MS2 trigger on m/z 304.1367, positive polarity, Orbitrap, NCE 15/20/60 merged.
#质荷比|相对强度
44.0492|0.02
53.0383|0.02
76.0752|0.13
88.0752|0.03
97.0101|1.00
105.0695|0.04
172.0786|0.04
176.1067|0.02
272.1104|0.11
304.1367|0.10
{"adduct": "[M+H]+", "formula": "C17H21NO2S", "smiles": "COCCN(Cc1ccsc1)C(=O)CCc1ccccc1"}
